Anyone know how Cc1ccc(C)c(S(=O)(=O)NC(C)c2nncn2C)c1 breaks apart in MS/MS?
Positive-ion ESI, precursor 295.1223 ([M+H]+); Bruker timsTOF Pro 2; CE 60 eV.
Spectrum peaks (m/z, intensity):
68.049:3 69.045:9 77.039:87 79.055:74 82.041:3 84.056:81 103.055:51 105.071:100 110.072:26
Collision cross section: 166.7
